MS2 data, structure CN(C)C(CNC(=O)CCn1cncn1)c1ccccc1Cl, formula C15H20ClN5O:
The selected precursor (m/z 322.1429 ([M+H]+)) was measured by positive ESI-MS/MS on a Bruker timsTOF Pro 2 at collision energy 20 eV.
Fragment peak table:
{"peakList": [[124.0508,86,"C5H6N3O+"],[154.0420,98,"C8H9ClN+"],[208.0527,1000,"C11H11ClNO+"],[277.0851,247,"C13H14ClN4O+"],[322.1424,140,"C15H21ClN5O+"]]}
